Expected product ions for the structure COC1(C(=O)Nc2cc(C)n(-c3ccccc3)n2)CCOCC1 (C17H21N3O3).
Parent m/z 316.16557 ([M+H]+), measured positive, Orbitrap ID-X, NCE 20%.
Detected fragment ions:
186.10278 100
316.16612 60
284.14009 42
256.14486 19
254.12923 16
174.10288 10
200.08208 10
266.12920 7
115.07542 4
